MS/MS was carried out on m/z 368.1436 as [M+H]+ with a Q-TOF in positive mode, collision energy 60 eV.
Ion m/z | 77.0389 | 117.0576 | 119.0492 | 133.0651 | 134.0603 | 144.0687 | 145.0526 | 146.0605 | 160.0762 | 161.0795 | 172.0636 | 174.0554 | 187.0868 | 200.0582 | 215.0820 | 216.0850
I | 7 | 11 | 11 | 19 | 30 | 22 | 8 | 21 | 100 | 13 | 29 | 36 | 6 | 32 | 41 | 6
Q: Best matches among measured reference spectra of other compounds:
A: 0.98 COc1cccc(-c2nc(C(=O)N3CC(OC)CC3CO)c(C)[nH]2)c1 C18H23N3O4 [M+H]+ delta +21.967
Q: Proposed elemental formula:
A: C20H21N3O2S
Q: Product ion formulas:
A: 215.0820 C12H11N2O2+, 200.0582 C11H8N2O2+, 134.0603 C8H8NO+
Q: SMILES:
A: COc1cccc(-c2nc(C(=O)N(C)c3cccc(SC)c3)c(C)[nH]2)c1
